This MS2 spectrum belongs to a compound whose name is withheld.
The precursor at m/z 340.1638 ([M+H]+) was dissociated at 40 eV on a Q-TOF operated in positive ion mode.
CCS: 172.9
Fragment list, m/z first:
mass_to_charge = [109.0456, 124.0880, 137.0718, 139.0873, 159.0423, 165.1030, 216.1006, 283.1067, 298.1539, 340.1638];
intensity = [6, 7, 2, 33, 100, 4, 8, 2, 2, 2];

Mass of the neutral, [M+H]+ basis: 340.1638 - 1.0073 = 339.1565 Da
At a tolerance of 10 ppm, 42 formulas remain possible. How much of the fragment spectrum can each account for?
C12H18FN9O2 -0.7 ppm, 99%
C14H21F4N3O2 -1.4 ppm, 99%
C17H20F3N3O +2.0 ppm, 100%
C13H27FN3O2PS +5.8 ppm, 100%
C12H23F2N5O2S +7.3 ppm, 100%
While C17H20F3N3O and C12H23F2N5O2S explain an equal share of the peaks, the assignment goes to C17H20F3N3O (+2.0 ppm, RDBE 8).
Taking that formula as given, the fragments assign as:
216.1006 C11H13F3N+, loss of C6H8N2O
165.1030 C9H13N2O+, loss of C8H8F3N
159.0423 C8H6F3+, loss of C9H15N3O
139.0873 C7H11N2O+, loss of C10H10F3N
Taken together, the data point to (2S,3S)-2-methyl-3-(5-methyl-1,3,4-oxadiazol-2-yl)-1-{[2-(trifluoromethyl)phenyl]methyl}piperidine (C17H20F3N3O; Cc1nnc(C2CCCN(Cc3ccccc3C(F)(F)F)C2C)o1).
